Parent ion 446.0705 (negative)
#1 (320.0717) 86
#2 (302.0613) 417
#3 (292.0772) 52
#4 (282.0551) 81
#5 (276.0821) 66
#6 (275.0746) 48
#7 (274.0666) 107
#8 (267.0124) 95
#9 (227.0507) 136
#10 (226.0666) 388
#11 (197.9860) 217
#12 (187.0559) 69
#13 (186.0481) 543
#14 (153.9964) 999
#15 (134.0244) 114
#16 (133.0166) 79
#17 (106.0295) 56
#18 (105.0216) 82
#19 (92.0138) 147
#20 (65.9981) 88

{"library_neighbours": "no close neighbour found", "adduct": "[M-H]-", "candidate_formulas": "C11H24F2NO11PS (+0.5 ppm), C18H23Cl2N3O4S (-1.9 ppm), C21H18FNO7S (-2.3 ppm), C11H20Cl2F5N7S (-4.6 ppm); 154 CHNOPSFCl formulas within 5 ppm", "formula": "C21H18FNO7S", "fragments": "197.9860 C7H4NO4S-, 186.0481 C12H7FO-, 153.9964 C6H4NO2S-, 134.0244 C7H4NO2-, 105.0216 C6H3NO-", "groups": "ester, phenol, alcohol, aniline nitrogen, sulfonamide, benzene ring, aryl fluoride", "smiles": "O=C(OCCO)c1ccc(NS(=O)(=O)c2cccc(-c3cc(F)ccc3O)c2)cc1O", "instrument": "Orbitrap ID-X", "collision_energy": "NCE 60"}
